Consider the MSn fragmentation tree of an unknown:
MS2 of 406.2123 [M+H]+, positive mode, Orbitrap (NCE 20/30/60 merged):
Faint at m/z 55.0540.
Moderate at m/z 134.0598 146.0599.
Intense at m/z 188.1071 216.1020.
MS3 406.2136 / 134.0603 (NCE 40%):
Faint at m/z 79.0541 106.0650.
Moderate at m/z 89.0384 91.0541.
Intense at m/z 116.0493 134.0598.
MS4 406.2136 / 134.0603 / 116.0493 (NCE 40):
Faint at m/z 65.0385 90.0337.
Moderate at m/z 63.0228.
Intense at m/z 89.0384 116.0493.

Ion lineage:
C24H28N3O3+, minus C16H20N2O2 gives C8H8NO+, minus H2O gives C8H6N+
Formula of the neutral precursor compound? C24H27N3O3. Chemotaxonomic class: Organic acids and derivatives / Carboxylic acids and derivatives. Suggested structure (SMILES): COc1ccc2[nH]cc(CCNC(=O)C(C(C)C)N3Cc4ccccc4C3=O)c2c1. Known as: EiM08-27874.
